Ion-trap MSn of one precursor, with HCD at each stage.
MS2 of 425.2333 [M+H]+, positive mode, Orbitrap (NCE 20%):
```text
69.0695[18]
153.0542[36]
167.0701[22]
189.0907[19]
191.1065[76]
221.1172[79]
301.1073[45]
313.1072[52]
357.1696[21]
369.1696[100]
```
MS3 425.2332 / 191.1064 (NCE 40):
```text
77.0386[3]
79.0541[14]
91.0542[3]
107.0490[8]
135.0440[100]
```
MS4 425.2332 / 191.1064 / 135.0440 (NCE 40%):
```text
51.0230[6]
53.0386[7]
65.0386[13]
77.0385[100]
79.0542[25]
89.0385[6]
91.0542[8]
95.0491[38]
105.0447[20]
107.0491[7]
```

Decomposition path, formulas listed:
C26H33O5+, minus C14H18O3 gives C12H15O2+, minus C4H8 gives C8H7O2+
{"formula": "C26H32O5", "np_class": "Shikimates and Phenylpropanoids; Isoflavonoids", "smiles": "COc1c(CC=C(C)C)c(O)cc2c1CC(c1ccc(O)c(CC=C(C)C)c1O)CO2", "name": "Licoricidin"}
